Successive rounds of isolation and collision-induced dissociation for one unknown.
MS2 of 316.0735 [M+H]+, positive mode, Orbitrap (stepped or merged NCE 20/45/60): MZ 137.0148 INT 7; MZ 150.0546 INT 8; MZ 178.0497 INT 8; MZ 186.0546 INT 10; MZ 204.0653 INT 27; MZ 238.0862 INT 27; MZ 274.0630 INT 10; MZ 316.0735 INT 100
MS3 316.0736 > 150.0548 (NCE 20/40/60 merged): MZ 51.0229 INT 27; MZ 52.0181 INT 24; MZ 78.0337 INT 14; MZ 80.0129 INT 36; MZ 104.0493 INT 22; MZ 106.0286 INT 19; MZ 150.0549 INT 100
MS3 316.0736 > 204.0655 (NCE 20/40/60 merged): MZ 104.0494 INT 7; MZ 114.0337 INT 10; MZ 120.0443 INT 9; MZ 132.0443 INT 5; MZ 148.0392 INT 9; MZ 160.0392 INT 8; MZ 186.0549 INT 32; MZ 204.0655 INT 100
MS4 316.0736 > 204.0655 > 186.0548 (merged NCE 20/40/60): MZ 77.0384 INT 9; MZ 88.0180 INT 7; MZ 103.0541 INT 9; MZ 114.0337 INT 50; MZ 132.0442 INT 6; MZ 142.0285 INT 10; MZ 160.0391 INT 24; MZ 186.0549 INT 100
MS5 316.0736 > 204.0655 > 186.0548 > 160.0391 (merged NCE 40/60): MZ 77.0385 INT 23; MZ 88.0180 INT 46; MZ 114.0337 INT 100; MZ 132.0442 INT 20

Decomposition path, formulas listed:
C17H15ClNO3+ -(C9H7ClO)-> C8H8NO2+
C17H15ClNO3+ -(C6H5Cl)-> C11H10NO3+ -(H2O)-> C11H8NO2+ -(C2H2)-> C9H6NO2+
1. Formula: C17H14ClNO3
2. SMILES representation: c1(C2CC(=O)Nc3cc4c(cc32)OCCO4)ccccc1Cl
